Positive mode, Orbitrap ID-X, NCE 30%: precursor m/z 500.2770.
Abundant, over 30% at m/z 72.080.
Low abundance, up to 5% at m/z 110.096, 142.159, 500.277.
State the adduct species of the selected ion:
[M+H]+
Candidate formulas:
C28H33N7O2 (+0.3 ppm), C36H34FN (+4.4 ppm), C23H41F3NO5P (+4.6 ppm), C22H38ClN7O4 (+4.7 ppm); 73 CHNOPSFCl formulas within 5 ppm
Which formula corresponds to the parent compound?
C28H33N7O2
Ion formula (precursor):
C28H34N7O2+
Which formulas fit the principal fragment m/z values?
72.080 C4H10N+
Which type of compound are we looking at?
Indoles and derivatives / N-alkylindoles
Moieties:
amide, methoxy, tertiary amine, aniline nitrogen, benzene ring, indole, pyrimidine
Annotated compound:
osimertinib
Annotation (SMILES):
c1(Nc2cc(NC(=O)C=C)c(N(C)CCN(C)C)cc2OC)nccc(-c2cn(C)c3ccccc23)n1
